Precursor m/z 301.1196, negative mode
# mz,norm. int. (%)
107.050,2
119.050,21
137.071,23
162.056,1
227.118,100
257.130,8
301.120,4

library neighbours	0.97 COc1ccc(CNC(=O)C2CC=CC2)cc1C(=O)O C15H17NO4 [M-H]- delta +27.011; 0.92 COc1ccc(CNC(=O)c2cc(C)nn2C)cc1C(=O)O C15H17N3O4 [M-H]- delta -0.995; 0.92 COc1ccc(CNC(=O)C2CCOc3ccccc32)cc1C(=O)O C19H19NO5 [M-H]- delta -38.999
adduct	[M-H]-
candidate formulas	C16H18N2O4 (+0.7 ppm), C12H22F3O3P (+3.3 ppm), C16H19ClN4 (-9.8 ppm); 41 CHNOPSFCl formulas within 10 ppm
formula	C16H18N2O4
fragments	227.118 C14H15N2O-; 137.071 C7H9N2O-; 119.050 C8H7O-
smiles	COc1ccc(CNC(=O)C2(C#N)CCCC2)cc1C(=O)O
instrument	Bruker timsTOF Pro 2
collision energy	20/40/60 eV combined
ccs	179.4
